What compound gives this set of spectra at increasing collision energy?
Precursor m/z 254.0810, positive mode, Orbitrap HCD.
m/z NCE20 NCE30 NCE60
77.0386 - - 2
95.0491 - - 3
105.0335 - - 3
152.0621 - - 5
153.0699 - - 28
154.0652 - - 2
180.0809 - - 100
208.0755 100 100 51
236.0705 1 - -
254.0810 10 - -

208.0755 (C14H10NO+) is most intense at low collision energy but is overtaken by 180.0809 (C13H10N+) at high collision energy.
{"adduct": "[M+H]+", "formula": "C15H11NO3", "smiles": "O=C(O)Cc1cccc2oc(-c3ccccc3)nc12"}
